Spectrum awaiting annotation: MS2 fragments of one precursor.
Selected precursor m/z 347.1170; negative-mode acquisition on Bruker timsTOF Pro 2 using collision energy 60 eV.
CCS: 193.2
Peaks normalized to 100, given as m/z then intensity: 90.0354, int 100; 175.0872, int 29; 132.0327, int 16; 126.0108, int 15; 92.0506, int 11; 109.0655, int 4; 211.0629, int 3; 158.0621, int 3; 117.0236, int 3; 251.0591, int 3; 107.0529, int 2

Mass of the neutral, [M-H]- basis: 347.1170 + 1.0073 = 348.1243 Da
formula_candidates=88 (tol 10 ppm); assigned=C18H21ClN2O3; error=+0.6 ppm; rdbe=9
Product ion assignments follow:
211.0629 C10H12ClN2O-, loss of C8H8O2
175.0872 C10H11N2O-, loss of C8H9ClO2
132.0327 C7H4N2O-, loss of C11H16ClO2
126.0108 C6H5ClN-, loss of C12H15NO3
109.0655 C7H9O-, loss of C11H11ClN2O2
92.0506 C6H6N-, loss of C12H14ClNO3
90.0354 C6H4N-, loss of C12H16ClNO3
For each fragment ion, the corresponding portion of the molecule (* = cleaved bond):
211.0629 *Nc1ccc(C(=O)NCCC)c(Cl)c1
175.0872 *Nc1ccc(C(=O)NCCC)c(*)c1
126.0108 *Nc1ccc(*)c(Cl)c1
109.0655 *c1c(C)oc(C)c1C
Conclusion: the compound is CCCNC(=O)c1ccc(NC(=O)c2c(C)oc(C)c2C)cc1Cl, formula C18H21ClN2O3.
